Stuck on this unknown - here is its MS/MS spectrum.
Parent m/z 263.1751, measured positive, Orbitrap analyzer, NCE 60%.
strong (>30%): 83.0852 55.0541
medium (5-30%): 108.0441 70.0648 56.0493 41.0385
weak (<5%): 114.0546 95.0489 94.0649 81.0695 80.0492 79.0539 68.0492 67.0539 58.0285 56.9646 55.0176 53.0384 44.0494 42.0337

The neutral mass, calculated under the [M+H]+ assumption, is 263.1751 - 1.0073 = 262.1678 Da.
Candidates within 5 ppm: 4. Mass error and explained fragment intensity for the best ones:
C15H22N2O2 -1.2 ppm, 99%
C10H23ClN6 +2.1 ppm, 87%
C8H22N8S -3.8 ppm, 91%
C8H19FN8O +4.7 ppm, 95%
Selected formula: C15H22N2O2 (error -1.2 ppm, RDBE 6).
So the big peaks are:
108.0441 C6H6NO+, loss of C9H17NO
83.0852 C6H11+, loss of C9H12N2O2
70.0648 C4H8N+, loss of C11H15NO2
58.0285 C2H4NO+, loss of C13H19NO
56.0493 C3H6N+, loss of C12H17NO2
55.0541 C4H7+, loss of C11H16N2O2
41.0385 C3H5+, loss of C12H18N2O2
Fragment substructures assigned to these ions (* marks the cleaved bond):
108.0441 *c1cc(C2CC2)no1
83.0852 *CC1CCCC1
58.0285 *C(=O)N(*)C
55.0541 *CCCC*
Match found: C15H22N2O2 / CN(CC1CCCC1)C(=O)Cc1cc(C2CC2)no1
